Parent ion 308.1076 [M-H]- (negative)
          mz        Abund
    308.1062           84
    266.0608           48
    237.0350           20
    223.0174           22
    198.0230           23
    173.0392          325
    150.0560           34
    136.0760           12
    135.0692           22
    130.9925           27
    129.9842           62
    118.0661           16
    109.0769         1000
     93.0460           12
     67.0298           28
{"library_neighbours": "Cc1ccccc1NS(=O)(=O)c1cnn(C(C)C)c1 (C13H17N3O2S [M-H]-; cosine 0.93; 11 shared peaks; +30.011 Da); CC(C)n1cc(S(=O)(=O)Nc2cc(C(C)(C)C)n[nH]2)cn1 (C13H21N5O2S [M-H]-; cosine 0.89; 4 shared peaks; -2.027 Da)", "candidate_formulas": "C12H13F2N7O (-0.3 ppm), C14H19N3O3S (+0.5 ppm), C11H18ClF2N5O (-6.2 ppm); 39 CHNOPSFCl formulas within 10 ppm", "formula": "C14H19N3O3S", "neutral_losses": "C3H6 (propene) to 266.0608", "groups": "alcohol; aniline nitrogen; sulfonamide; benzene ring; pyrazole", "smiles": "Cc1ccc(CO)cc1NS(=O)(=O)c1cnn(C(C)C)c1", "instrument": "Bruker timsTOF Pro 2", "collision_energy": "40 eV", "ccs": "173.8"}
